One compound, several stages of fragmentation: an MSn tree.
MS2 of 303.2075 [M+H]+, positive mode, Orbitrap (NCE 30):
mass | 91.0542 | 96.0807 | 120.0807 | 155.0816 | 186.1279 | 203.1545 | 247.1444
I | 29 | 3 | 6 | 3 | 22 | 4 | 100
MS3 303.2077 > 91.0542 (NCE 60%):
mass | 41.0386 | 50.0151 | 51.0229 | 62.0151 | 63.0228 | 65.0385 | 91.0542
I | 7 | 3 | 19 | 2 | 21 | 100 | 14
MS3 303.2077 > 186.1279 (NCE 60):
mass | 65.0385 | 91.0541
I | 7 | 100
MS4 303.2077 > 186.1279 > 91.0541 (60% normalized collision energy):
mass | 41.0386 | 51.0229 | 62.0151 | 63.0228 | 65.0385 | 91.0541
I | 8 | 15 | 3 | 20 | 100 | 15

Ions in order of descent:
C18H27N2O2+ -(C11H20N2O2)-> C7H7+
C18H27N2O2+ -(C5H11NO2)-> C13H16N+ -(C6H9N)-> C7H7+
- Neutral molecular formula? C18H26N2O2
- SMILES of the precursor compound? CC(C)(C)OC(=O)NC1CN(Cc2ccccc2)CC12CC2
